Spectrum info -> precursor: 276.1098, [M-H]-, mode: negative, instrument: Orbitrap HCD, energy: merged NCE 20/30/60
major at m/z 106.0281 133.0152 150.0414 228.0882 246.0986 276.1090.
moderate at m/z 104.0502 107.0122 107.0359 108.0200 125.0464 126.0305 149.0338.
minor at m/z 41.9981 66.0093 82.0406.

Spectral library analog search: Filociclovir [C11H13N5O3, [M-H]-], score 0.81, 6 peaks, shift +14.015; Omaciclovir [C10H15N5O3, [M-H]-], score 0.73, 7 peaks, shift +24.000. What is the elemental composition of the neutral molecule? C12H15N5O3. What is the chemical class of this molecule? Nucleoside and nucleotide analogues. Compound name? Entecavir. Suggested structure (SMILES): C=C1C(CO)C(O)CC1n1cnc2c(=O)nc(N)[nH]c21.
